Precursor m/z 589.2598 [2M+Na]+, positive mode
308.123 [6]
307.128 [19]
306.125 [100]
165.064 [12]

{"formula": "C13H21N3O2S", "fragments": "165.064 C6H10N2NaO2+", "smiles": "Cc1ccc(CN(C)C(=O)NCCC(=O)N(C)C)s1", "instrument": "Bruker timsTOF Pro 2", "collision_energy": "40 eV", "ccs": "237.4"}
